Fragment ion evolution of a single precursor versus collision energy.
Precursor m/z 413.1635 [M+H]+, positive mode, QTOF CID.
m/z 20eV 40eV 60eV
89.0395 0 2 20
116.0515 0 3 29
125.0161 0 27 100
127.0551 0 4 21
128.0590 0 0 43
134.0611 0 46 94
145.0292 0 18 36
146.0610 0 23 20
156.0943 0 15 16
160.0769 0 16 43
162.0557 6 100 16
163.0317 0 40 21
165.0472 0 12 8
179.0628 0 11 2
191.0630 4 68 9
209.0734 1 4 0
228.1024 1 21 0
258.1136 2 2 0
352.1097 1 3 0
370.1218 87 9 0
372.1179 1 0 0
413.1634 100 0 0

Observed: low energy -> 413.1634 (C23H26ClN2O3+) base peak; high energy -> 125.0161 (C7H6Cl+) base peak.
Anyone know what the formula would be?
C23H25ClN2O3
Structure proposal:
CN1CC(C(=O)NCC2(c3ccc(Cl)cc3)CCOCC2)c2ccccc2C1=O
Compound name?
N-{[4-(4-chlorophenyl)oxan-4-yl]methyl}-2-methyl-1-oxo-1,2,3,4-tetrahydroisoquinoline-4-carboxamide
